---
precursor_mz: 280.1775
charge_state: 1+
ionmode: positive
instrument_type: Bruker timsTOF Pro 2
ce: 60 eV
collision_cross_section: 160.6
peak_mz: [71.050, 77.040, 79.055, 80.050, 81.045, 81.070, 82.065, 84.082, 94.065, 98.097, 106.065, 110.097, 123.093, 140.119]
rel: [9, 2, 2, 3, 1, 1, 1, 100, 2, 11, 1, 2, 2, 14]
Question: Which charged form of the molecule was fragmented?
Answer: [M+H]+
Question: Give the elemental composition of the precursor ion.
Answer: C13H22N5O2+
Question: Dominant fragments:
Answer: 98.097 C6H12N+; 84.082 C5H10N+; 71.050 C4H7O+
Question: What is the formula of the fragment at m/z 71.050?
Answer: C4H7O+
Question: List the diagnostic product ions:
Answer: 84.082 = tetrahydropyridinium (piperidine type)
Question: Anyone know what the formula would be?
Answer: C13H21N5O2
Question: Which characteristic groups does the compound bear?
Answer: amide; piperidine
Question: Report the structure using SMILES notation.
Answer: O=C(CC1CCCO1)N1CCCCC1Cc1nn[nH]n1
Question: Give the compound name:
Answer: 2-(oxolan-2-yl)-1-{2-[(2H-1,2,3,4-tetrazol-5-yl)methyl]piperidin-1-yl}ethan-1-one
